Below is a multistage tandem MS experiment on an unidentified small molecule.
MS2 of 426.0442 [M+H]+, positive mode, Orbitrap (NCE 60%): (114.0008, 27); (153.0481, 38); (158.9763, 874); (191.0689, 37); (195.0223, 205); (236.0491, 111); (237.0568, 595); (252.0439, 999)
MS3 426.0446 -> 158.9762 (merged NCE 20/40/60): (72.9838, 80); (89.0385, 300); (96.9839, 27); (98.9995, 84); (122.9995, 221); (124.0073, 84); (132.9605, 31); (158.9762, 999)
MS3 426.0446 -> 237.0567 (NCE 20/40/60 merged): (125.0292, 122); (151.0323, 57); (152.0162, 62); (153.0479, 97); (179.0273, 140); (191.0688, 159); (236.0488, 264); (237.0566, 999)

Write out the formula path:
C18H18Cl2N3O3S+ -(C11H13N3O3S)-> C7H5Cl2+
{"formula": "C18H17Cl2N3O3S", "smiles": "c1c(Cl)ccc(CSc2c(COC)cnc3c2c(=O)n(C)c(=O)n3C)c1Cl"}
